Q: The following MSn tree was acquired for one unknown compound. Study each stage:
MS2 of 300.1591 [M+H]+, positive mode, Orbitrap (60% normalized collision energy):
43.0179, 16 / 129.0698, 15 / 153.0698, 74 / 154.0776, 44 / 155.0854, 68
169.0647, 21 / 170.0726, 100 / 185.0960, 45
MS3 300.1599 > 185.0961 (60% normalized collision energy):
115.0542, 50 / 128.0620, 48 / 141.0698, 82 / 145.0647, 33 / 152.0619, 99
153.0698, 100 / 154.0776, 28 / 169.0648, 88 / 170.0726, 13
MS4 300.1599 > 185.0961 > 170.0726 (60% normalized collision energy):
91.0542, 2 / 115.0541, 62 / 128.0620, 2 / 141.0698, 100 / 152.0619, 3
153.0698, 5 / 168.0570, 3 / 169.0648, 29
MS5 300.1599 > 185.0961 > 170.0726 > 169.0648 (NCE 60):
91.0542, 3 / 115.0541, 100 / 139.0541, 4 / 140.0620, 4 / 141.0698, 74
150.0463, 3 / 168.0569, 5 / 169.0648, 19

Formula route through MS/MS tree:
C18H22NO3+ -(C5H9NO2)-> C13H13O+ -(CH3)-> C12H10O+ -(H)-> C12H9O+
1. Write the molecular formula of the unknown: C18H21NO3
2. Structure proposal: COc1ccc2ccccc2c1CCNC(=O)C1CC(O)C1
